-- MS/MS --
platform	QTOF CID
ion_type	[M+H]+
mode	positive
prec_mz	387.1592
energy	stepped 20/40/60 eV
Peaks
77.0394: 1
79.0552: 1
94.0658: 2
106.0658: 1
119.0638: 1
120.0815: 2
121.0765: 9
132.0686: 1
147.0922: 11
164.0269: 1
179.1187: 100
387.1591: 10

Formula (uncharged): C20H23ClN4O2. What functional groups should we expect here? amide; methoxy; benzene ring; indole; pyrazole; aryl chloride. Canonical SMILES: COCCn1cc2c(n1)C(NC(=O)Cc1c[nH]c3ccc(Cl)cc13)CCC2. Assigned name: 2-(5-chloro-1H-indol-3-yl)-N-[2-(2-methoxyethyl)-4,5,6,7-tetrahydro-2H-indazol-7-yl]acetamide.
